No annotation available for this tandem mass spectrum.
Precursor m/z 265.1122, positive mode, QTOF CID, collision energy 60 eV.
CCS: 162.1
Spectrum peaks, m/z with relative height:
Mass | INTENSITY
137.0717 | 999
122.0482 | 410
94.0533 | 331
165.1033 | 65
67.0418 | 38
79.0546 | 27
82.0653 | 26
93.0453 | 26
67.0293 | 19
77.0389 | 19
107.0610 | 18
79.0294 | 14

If [M+H]+ is correct, the neutral compound is 265.1122 - 1.0073 = 264.1049 Da.
Accurate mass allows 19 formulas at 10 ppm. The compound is C12H16N4OS (+1.7 ppm, 7 rings plus double bonds).
Fragment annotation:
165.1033 C9H13N2O+, loss of C3H4N2S
137.0717 C7H9N2O+, loss of C5H8N2S
122.0482 C6H6N2O+, loss of C6H11N2S
94.0533 C5H6N2+, loss of C7H11N2OS
Possible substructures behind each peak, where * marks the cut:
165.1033 *C(=O)c1cc(C(C)C)nn1CC
137.0717 *C(=O)c1cc(C(C)C)nn1*
122.0482 *C(=O)c1cc(*)nn1CC
94.0533 *c1cc(*)n(CC)n1
Best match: 1-ethyl-3-(propan-2-yl)-N-(1,3-thiazol-2-yl)-1H-pyrazole-5-carboxamide (C12H16N4OS), SMILES CCn1nc(C(C)C)cc1C(=O)Nc1nccs1
